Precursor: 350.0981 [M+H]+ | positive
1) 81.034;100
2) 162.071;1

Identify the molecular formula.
C16H16FN3O3S
Can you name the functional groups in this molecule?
aniline nitrogen, sulfonamide, benzene ring, furan, imidazole, aryl fluoride
Identify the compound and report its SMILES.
Cc1nc(S(=O)(=O)N(Cc2ccco2)c2cccc(F)c2)cn1C
Instrument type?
Bruker timsTOF Pro 2
CE:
60 eV
